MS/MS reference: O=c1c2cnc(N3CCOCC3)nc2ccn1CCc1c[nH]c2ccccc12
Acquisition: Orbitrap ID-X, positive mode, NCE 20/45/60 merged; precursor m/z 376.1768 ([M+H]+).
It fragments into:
376.1765 : 100.0
233.1032 : 83.8
189.0769 : 67.9
162.0660 : 5.0
148.0504 : 5.8
144.0805 : 43.4
117.0697 : 3.2
